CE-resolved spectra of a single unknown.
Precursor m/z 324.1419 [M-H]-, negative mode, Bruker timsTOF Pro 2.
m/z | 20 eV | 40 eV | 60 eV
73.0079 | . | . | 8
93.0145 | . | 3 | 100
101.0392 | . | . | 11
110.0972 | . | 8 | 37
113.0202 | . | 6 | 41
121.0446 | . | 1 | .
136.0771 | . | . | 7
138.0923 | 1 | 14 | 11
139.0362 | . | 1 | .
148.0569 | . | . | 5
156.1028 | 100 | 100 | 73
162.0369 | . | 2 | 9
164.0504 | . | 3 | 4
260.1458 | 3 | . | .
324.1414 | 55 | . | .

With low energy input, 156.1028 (C8H14NO2-) is the prominent product ion; with high energy input, 93.0145 (C6H2F-) is.
So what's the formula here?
C17H21F2NO3
Assigned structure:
O=C(O)CCC1CCCCN1C(=O)CCc1cc(F)ccc1F
